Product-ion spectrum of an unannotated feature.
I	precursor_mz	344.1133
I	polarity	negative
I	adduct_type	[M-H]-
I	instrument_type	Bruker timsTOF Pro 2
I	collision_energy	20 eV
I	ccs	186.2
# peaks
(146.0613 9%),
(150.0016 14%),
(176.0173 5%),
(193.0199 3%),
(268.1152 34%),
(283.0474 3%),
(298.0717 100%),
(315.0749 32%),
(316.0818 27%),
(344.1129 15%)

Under [M-H]-, neutral M equals 344.1133 + 1.0073 = 345.1206 Da.
Of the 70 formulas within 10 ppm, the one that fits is C19H20FNO2S (+2.0 ppm, RDBE 10).
The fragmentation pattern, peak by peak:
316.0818 C17H15FNO2S-, loss of ethylene (C2H4)
315.0749 C17H14FNO2S-, loss of C2H5
298.0717 C17H13FNOS-, loss of C2H6O
268.1152 C17H15FNO-, loss of C2H4OS
150.0016 C7H4NOS-, loss of C12H15FO
Give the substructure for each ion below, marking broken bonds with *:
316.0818 *S(=O)c1ccccc1C(=O)NC1CC(c2ccc(F)cc2)C1
315.0749 *S(=O)c1ccccc1C(=O)NC1CC(c2ccc(F)cc2)C1
268.1152 *c1ccccc1C(=O)NC1CC(c2ccc(F)cc2)C1
Taken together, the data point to CCS(=O)c1ccccc1C(=O)NC1CC(c2ccc(F)cc2)C1 (C19H20FNO2S).
